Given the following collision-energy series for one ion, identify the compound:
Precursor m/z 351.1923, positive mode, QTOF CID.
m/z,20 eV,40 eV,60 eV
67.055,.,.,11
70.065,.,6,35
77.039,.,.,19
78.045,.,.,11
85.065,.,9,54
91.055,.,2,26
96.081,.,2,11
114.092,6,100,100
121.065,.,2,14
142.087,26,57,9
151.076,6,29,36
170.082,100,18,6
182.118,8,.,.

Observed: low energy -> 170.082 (C8H12NO3+) base peak; high energy -> 114.092 (C6H12NO+) base peak.
Adduct	[M+H]+
Fragments	170.082 C8H12NO3+; 151.076 C9H11O2+; 142.087 C7H12NO2+; 121.065 C8H9O+; 114.092 C6H12NO+; 96.081 C6H10N+; 91.055 C7H7+; 85.065 C5H9O+
Formula	C18H26N2O5
Name	N-[(3,5-dimethoxyphenyl)methyl]-2-(3-hydroxy-2-oxoazepan-1-yl)-N-methylacetamide
Smiles	C1CCCN(CC(=O)N(C)Cc2cc(OC)cc(OC)c2)C(=O)C1O
